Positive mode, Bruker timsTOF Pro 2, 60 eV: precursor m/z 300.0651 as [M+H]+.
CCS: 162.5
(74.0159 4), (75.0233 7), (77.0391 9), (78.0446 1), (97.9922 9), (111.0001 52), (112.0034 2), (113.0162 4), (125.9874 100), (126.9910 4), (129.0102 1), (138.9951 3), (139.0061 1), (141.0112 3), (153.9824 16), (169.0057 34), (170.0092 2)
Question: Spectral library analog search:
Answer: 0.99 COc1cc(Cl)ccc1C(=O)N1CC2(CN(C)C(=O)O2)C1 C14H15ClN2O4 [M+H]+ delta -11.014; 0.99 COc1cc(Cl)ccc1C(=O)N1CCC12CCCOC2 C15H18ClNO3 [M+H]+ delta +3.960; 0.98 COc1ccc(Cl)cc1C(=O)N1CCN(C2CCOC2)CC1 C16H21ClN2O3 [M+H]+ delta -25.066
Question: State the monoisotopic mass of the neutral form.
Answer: 299.0561
Question: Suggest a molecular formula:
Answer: C13H14ClNO5
Question: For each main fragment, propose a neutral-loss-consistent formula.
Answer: 169.0057 C8H6ClO2+; 153.9824 C7H3ClO2+; 125.9874 C6H3ClO+; 113.0162 C6H6Cl+; 111.0001 C6H4Cl+; 97.9922 C5H3Cl+; 77.0391 C6H5+; 75.0233 C6H3+
Question: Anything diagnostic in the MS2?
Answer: 77.0391 = phenyl
Question: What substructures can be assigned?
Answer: carboxylic acid; amide; methoxy; benzene ring; morpholine; aryl chloride
Question: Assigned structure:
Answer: COc1cc(Cl)ccc1C(=O)N1CCOC(C(=O)O)C1
